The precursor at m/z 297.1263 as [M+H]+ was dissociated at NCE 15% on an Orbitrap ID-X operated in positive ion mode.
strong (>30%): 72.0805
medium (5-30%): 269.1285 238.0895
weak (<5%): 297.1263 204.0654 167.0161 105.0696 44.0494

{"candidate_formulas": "C9H21ClN6OS (+1.4 ppm), C14H20N2O3S (-1.5 ppm), C12H14F2N6O (-2.3 ppm), C14H18ClFN4 (-4.7 ppm); 16 CHNOPSFCl formulas within 5 ppm", "formula": "C14H20N2O3S", "fragments": "238.0895 C12H16NO2S+, 167.0161 C8H7O2S+, 72.0805 C4H10N+", "groups": "amide; sulfonamide; benzene ring", "smiles": "C=Cc1ccc(S(=O)(=O)N(CCC)CC(=O)NC)cc1"}
